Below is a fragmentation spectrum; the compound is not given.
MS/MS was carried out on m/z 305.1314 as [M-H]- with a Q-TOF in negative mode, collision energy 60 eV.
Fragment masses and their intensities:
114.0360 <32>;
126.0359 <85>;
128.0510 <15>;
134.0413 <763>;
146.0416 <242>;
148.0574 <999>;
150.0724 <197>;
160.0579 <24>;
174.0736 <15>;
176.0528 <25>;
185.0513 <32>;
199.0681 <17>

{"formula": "C16H19FN2O3", "groups": "amide; benzene ring; morpholine; aryl fluoride", "smiles": "CC(=O)N1CCOCC1C(=O)Nc1ccc(C2CC2)c(F)c1"}
